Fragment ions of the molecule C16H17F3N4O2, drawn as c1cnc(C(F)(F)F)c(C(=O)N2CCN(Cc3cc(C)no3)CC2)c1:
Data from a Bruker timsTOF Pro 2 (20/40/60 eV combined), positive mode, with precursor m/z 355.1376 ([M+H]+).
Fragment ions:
```
355.1382(71)
312.0959(4)
272.1013(100)
243.0744(29)
217.0590(7)
177.0464(3)
174.0169(99)
146.0219(81)
98.0844(3)
96.0449(6)
96.0249(13)
```
CCS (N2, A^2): 180.8
